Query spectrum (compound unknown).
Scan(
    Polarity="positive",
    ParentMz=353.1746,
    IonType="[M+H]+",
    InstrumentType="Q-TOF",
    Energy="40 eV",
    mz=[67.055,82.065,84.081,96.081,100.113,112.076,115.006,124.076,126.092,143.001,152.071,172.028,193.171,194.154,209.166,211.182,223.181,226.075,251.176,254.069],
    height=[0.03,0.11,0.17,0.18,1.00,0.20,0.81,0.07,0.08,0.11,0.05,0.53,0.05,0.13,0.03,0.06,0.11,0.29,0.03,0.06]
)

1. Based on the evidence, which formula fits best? C17H25ClN4O2
2. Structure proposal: CC1CCCN(C(=O)C2CCN(C(=O)Cn3cc(Cl)cn3)CC2)C1
